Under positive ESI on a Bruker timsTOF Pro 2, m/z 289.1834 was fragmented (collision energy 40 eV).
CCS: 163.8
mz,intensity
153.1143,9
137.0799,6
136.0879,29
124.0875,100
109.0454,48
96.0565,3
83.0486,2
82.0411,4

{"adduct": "[M+H]+", "candidate_formulas": "C16H21FN4 (+3.8 ppm), C10H23F3N4O2 (-4.1 ppm), C13H25FN4S (-7.9 ppm), C15H25FO4 (+8.5 ppm); 7 CHNOPSFCl formulas within 10 ppm", "formula": "C16H21FN4", "smiles": "CCC(NCc1nnc2n1CCCC2)c1ccccc1F"}
